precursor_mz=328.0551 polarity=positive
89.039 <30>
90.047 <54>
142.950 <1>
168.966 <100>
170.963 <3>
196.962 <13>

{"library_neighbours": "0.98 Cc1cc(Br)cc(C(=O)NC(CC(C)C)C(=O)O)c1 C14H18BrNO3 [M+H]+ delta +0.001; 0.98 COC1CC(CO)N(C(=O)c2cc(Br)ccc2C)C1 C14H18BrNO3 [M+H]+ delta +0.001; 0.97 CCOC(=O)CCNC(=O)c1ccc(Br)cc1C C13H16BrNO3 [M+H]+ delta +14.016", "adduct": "[M+H]+", "formula": "C14H18BrNO3", "fragments": "168.966 C7H6Br+; 90.047 C7H6+; 89.039 C7H5+", "smiles": "COC1CC(CO)N(C(=O)c2cccc(Br)c2C)C1", "instrument": "Bruker timsTOF Pro 2", "collision_energy": "60 eV", "ccs": "164.0"}
